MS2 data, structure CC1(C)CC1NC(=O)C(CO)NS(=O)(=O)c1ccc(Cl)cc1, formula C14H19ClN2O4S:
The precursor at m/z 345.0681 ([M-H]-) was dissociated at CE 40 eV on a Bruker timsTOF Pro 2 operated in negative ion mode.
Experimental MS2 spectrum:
medium (5-30%): 126.996. large (above 30% of base peak): 111.001, 174.963.
Ion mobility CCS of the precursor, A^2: 178.1
